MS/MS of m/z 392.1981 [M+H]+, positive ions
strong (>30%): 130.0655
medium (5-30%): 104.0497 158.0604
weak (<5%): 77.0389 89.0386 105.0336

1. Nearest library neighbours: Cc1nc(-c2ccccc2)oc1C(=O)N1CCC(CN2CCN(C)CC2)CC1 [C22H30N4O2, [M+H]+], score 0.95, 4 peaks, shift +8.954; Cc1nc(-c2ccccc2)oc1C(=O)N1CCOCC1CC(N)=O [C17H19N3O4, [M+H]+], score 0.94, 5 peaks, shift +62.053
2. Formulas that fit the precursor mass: C23H25N3O3 (+3.1 ppm), C10H27F2N9O3S (-4.4 ppm), C13H31F2N5O2S2 (+5.4 ppm), C13H29N9OS2 (-7.2 ppm), C15H24F3N7O2 (-9.0 ppm); 77 CHNOPSFCl formulas within 10 ppm
3. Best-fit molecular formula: C23H25N3O3
4. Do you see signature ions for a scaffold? 77.0389 = phenyl
5. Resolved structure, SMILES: Cc1nc(-c2ccccc2)oc1C(=O)N1CCN(CCOc2ccccc2)CC1
6. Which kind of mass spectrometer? Bruker timsTOF Pro 2
7. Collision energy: 60 eV
8. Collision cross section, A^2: 206.8
